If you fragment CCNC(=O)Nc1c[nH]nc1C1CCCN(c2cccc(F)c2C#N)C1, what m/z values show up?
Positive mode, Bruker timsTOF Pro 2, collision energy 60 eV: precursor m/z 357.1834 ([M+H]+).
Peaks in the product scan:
{"Mz": [80.0511, 95.0615, 96.0567, 106.0660, 109.0457, 122.0381, 133.0746, 147.0366, 148.0558, 149.0523, 162.0713, 172.0568, 185.0645, 186.0719, 189.0834],
 "intensity": [16, 18, 51, 18, 16, 45, 19, 59, 20, 98, 27, 100, 20, 29, 81]}
